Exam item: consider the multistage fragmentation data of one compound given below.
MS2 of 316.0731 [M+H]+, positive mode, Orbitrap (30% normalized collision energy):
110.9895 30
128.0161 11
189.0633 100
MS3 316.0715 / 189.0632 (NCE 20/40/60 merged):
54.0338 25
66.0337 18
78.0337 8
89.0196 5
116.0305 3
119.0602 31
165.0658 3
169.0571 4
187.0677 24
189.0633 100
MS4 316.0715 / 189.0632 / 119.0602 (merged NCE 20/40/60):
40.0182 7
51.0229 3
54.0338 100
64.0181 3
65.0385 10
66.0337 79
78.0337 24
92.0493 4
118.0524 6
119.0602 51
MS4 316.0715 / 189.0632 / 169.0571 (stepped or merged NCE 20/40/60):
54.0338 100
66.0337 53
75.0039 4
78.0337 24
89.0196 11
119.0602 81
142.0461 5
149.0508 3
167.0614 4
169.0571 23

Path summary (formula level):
C13H13F3N3OS+, minus C5H5NOS gives C8H8F3N2+, minus CHF3 gives C7H7N2+
C13H13F3N3OS+, minus C5H5NOS gives C8H8F3N2+, minus FH gives C8H7F2N2+
Q: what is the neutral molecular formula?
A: C13H12F3N3OS
Q: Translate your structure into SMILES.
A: Cc1cc(C(F)(F)F)nc(CCNC(=O)c2ccsc2)n1
